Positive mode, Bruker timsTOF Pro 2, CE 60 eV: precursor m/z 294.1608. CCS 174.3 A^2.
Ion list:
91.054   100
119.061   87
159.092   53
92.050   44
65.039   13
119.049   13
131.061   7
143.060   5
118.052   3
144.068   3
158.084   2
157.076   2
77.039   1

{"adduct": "[M+H]+", "formula": "C18H19N3O", "smiles": "Cc1ccccc1C(=O)NC(C)(C)c1nc2ccccc2[nH]1"}
